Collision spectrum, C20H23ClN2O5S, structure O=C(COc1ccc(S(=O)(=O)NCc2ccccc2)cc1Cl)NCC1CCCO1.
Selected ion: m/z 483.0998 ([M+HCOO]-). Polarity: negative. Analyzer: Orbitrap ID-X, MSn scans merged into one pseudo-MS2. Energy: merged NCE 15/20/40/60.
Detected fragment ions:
big peaks, 30-100% at m/z 64.970, 126.995, 168.012, 296.015, 437.094.
mid-size peaks, 5-30% at m/z 63.962, 125.988, 141.983, 189.949, 230.038, 231.045.
small peaks, 0-5% at m/z 210.069.
